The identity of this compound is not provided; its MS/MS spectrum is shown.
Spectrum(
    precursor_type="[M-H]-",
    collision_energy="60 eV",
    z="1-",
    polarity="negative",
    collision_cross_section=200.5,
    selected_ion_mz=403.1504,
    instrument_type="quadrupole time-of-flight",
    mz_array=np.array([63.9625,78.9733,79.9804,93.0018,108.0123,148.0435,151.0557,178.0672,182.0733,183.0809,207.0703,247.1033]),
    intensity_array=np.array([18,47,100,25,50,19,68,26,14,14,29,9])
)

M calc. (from [M-H]-): 403.1504 + 1.0073 = 404.1577 Da
A 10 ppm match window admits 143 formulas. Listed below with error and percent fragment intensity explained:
C22H29O3PS +0.4 ppm, 91%
C12H27F2N6O3PS +1.4 ppm, 94%
C21H25FN2O3S +1.7 ppm, 100%
C15H21N10O2P -2.4 ppm, 90%
C11H23F3N8O3S +2.7 ppm, 100%
Equally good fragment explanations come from C21H25FN2O3S and C11H23F3N8O3S. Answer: C21H25FN2O3S, with +1.7 ppm error and RDBE 10.
Explained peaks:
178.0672 C10H9FNO-, loss of C11H15NO2S
151.0557 C12H7-, loss of C9H17FN2O3S
148.0435 C5H10NO2S-, loss of C16H14FNO
108.0123 C2H6NO2S-, loss of C19H18FNO
93.0018 C2H5O2S-, loss of C19H19FN2O
79.9804 H2NO2S-, loss of C21H22FNO
78.9733 HNO2S-, loss of C21H23FNO
Parts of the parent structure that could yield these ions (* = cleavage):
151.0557 *c1ccc(-c2ccccc2)cc1*
108.0123 *N(*)S(=O)(=O)CC
93.0018 *S(=O)(=O)CC
Best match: C(C)S(=O)(=O)N1CCC(C(=O)NCc2ccc(-c3ccccc3)cc2F)CC1 [C21H25FN2O3S]
